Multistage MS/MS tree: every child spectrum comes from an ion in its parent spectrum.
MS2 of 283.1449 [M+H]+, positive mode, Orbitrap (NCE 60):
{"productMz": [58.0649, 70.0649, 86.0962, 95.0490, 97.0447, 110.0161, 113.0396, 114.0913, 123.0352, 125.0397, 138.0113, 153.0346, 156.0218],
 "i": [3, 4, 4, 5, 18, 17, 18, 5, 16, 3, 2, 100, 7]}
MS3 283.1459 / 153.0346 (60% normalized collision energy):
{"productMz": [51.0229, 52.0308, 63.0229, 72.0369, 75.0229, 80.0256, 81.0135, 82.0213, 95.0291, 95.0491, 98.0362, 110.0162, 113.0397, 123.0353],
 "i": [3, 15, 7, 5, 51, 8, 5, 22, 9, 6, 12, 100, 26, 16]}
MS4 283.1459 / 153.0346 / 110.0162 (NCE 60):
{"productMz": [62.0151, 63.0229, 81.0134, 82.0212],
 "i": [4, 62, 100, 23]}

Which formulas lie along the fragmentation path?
C14H20FN2O3+, minus C6H14N2O gives C8H6FO2+, minus C2H3O gives C6H3FO+
So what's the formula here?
C14H19FN2O3
Any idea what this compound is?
5-fluoro-2-methoxy-N-[(4-methylmorpholin-2-yl)methyl]benzamide
Which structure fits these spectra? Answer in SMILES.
COc1ccc(F)cc1C(=O)NCC1CN(C)CCO1
